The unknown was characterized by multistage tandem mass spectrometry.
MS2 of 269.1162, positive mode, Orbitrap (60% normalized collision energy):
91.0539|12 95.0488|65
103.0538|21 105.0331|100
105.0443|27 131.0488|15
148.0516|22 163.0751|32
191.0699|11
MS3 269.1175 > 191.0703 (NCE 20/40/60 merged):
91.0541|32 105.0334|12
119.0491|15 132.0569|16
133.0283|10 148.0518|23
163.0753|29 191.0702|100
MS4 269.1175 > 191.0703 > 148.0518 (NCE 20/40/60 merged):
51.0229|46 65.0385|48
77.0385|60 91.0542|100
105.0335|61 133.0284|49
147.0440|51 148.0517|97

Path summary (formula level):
C17H17O3+ -(C6H6)-> C11H11O3+ -(C2H3O)-> C9H8O2+
Adduct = [M+H]+
Formula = C17H16O3
Name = 3,4-Dimethoxychalcone
Smiles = c1cccc(C(=O)C=Cc2ccc(OC)c(OC)c2)c1
